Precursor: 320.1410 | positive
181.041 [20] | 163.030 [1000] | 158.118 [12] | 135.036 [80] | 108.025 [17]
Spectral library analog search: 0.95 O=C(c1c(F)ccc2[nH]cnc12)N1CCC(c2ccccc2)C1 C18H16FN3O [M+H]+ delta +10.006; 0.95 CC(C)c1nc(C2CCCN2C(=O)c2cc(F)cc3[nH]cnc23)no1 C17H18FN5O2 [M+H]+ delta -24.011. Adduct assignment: [M+H]+. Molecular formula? C16H18FN3O3. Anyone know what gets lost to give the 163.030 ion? C8H15NO2. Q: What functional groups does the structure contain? ester; amide; benzene ring; piperidine; imidazole; aryl fluoride. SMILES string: CCOC(=O)C1CCCN(C(=O)c2c(F)ccc3[nH]cnc23)C1. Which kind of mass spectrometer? Bruker timsTOF Pro 2. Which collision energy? 40 eV. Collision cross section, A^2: 171.2.
